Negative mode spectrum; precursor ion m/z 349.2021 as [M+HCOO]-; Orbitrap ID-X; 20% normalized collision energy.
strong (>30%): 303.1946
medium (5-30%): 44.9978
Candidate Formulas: C19H28O3 (+0.2 ppm), C12H28N6OS (-2.1 ppm), C13H29N4O2P (+3.6 ppm), C16H29FO4 (-3.6 ppm); 6 CHNOPSFCl formulas within 5 ppm
Formula: C19H28O3
Precursor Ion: C20H29O5-
Rdbe: 6
Np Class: Polyketides; Aromatic polyketides
Name: Flavoglaucin
Smiles: CCCCCCCc1c(O)cc(CC=C(C)C)c(O)c1C=O
